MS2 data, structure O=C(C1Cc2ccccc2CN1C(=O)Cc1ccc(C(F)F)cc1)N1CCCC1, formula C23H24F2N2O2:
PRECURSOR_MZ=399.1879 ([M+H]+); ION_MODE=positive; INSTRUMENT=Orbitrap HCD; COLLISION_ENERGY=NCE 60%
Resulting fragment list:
| m/z | rel. int. | ion |
|---|---|---|
| 132.080 | 100 | C9H10N+ |
| 130.065 | 19 | C9H8N+ |
| 141.051 | 15 | C8H7F2+ |
| 115.054 | 3 | C9H7+ |
